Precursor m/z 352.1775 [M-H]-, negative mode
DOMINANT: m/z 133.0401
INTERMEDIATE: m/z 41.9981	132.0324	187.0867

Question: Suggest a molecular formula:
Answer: C19H23N5O2
Question: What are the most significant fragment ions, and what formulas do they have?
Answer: 133.0401 C7H5N2O-, 41.9981 CNO-
Question: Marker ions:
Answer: 41.9981 = cyanate
Question: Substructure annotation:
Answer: amide; benzene ring; piperidine; imidazole; pyrazole
Question: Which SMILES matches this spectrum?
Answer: CCn1nc(C)cc1C(=O)N1CCC(n2c(=O)[nH]c3ccccc32)CC1
Question: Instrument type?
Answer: Orbitrap ID-X
Question: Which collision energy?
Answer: 45% (normalized)
